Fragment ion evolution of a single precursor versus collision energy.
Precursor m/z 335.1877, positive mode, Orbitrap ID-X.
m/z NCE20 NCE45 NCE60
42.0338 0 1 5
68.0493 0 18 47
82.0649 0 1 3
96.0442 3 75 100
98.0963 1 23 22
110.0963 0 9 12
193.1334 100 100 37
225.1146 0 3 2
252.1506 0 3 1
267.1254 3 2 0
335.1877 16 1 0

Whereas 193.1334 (C11H17N2O+) is the most intense fragment under gentle conditions, 96.0442 (C5H6NO+) prevails under harsh ones.
Q: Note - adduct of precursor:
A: [M+H]+
Q: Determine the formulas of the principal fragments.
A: 193.1334 C11H17N2O+, 110.0963 C7H12N+, 98.0963 C6H12N+, 96.0442 C5H6NO+, 68.0493 C4H6N+
Q: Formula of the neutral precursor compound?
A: C17H23FN4O2
Q: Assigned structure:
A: Cc1cc(CN2CCC(COc3nc(C)nc(C)c3F)CC2)on1
